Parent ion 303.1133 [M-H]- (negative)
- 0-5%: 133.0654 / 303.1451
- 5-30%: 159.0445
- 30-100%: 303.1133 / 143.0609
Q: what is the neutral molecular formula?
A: C19H16N2O2
Q: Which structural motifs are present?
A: amide, benzene ring, pyridine
Q: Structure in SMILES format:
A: O=C(Nc1cnc2ccccc2c1)C1CCOc2ccccc21
Q: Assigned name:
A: N-(quinolin-3-yl)-3,4-dihydro-2H-1-benzopyran-4-carboxamide
Q: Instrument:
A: Orbitrap ID-X
Q: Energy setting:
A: NCE 20%
